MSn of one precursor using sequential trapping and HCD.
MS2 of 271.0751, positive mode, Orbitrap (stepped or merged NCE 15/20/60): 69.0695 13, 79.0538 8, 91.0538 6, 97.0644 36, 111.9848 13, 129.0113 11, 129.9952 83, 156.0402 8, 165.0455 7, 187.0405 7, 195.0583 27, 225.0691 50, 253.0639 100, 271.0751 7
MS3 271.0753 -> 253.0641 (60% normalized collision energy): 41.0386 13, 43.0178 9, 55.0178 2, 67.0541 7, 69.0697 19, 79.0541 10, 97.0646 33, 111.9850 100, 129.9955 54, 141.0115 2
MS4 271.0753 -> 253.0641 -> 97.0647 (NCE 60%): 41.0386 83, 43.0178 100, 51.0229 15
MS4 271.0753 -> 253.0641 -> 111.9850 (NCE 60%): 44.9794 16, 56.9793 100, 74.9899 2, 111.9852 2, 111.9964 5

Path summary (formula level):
C11H15N2O4S+ -(H2O)-> C11H13N2O3S+ -(C5H4N2O2S)-> C6H9O+
C11H15N2O4S+ -(H2O)-> C11H13N2O3S+ -(C7H11NO2)-> C4H2NOS+
Note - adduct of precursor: [M+H]+
Identify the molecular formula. C11H14N2O4S
In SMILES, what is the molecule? O=C(NCC1(C(=O)O)CCOCC1)c1cscn1
